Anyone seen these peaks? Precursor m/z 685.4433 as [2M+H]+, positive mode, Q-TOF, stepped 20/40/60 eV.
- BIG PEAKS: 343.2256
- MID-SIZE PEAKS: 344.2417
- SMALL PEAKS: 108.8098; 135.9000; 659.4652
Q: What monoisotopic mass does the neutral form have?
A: 342.2168
Q: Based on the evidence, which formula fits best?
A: C18H26N6O
Q: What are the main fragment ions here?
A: 343.2256 C18H27N6O+
